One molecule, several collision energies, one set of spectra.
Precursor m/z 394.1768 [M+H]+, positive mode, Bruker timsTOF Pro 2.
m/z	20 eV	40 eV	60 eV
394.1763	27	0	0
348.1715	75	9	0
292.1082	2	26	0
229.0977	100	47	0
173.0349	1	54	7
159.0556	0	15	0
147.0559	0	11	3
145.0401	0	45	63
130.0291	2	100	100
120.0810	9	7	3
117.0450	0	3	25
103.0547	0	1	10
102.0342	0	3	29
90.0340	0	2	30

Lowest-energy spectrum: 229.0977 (C13H13N2O2+) on top. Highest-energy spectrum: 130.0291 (C8H4NO+) on top.
Fragments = 348.1715 C21H22N3O2+, 292.1082 C17H14N3O2+, 229.0977 C13H13N2O2+, 173.0349 C9H5N2O2+, 159.0556 C9H7N2O+, 147.0559 C8H7N2O+, 145.0401 C8H5N2O+, 130.0291 C8H4NO+
Formula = C22H23N3O4
Smiles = CC(C)Cn1nc(C(=O)Nc2cccc(C(C)C(=O)O)c2)c2ccccc2c1=O
